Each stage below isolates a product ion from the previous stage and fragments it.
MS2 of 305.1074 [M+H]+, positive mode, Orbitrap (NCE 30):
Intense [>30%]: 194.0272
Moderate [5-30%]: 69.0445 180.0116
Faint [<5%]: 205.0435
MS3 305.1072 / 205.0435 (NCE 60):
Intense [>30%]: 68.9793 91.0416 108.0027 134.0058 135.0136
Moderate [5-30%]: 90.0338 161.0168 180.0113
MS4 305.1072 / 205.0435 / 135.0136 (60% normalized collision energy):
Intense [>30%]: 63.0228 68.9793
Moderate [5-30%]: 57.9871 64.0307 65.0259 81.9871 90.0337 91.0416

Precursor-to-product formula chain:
C14H17N4O2S+, minus C4H8N2O gives C10H9N2OS+, minus C3H4NO gives C7H5NS+
MolecularFormula:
C14H16N4O2S
Give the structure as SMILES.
COC(=O)c1cc2cc(CNCCn3ccnc3)sc2[nH]1
